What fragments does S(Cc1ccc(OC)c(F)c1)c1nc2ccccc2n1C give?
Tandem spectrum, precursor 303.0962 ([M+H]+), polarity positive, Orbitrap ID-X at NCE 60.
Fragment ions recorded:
30-100%:
139.055
5-30%:
77.038,105.033
0-5%:
91.054,95.049,109.044
